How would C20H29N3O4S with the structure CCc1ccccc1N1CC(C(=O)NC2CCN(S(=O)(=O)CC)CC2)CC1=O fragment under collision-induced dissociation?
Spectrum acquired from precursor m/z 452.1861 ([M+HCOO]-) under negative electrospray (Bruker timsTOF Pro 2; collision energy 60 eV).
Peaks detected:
63.9632 120 O2S-
83.0505 21 C5H7O-
93.0021 457 C2H5O2S-
96.0456 113 C5H6NO-
98.0258 999 C4H4NO2-
108.0142 41 C2H6NO2S-
108.0452 35 C6H6NO-
108.0828 49 C7H10N-
110.0619 188 C6H8NO-
111.0457 20 C6H7O2-
124.0775 59 C7H10NO-
134.0315 25
152.0711 162 C8H10NO2-
153.1033 918 C8H13N2O-
181.0987 605 C9H13N2O2-
189.0699 37 C7H13N2O2S-
245.0968 69 C10H17N2O3S-
273.0928 592
CCS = 210.4
